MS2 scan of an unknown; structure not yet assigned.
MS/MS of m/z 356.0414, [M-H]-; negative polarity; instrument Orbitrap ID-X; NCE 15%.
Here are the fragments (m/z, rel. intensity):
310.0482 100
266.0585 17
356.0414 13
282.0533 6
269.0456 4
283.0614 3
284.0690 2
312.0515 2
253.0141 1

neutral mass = 357.0485
precursor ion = C17H10NO8-
fragments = 310.0482 C17H10O6-, 282.0533 C16H10O5-, 266.0585 C16H10O4-
neutral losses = NO2 (a nitro radical) to 310.0482
formula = C17H11NO8
rdbe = 13
class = Benzenoids / Phenanthrenes and derivatives
np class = Alkaloids; Tyrosine alkaloids; Aporphine alkaloids
groups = carboxylic acid; phenol; methoxy; nitro; benzene ring
smiles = COc1cc(O)cc2c1cc([N+](=O)[O-])c1c(C(=O)O)cc3c(c12)OCO3
name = Aristolochic acid d
